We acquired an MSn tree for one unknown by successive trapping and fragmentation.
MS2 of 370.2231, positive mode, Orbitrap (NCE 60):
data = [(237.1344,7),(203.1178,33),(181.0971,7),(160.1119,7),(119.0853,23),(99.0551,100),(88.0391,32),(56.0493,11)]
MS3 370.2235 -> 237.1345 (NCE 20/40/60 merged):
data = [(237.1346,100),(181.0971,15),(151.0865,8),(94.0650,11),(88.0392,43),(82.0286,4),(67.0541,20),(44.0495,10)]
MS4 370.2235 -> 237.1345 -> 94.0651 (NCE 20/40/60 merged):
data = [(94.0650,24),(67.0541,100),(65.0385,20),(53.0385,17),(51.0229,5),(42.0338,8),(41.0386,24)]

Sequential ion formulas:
C20H28N5O2+ -(C9H11N)-> C11H17N4O2+ -(C5H9N3O2)-> C6H8N+
1. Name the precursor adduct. [M+H]+
2. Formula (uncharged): C20H27N5O2
3. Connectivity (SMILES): Cc1noc(C2CCCN(C(=O)NCCN3CCc4ccccc4C3)C2)n1
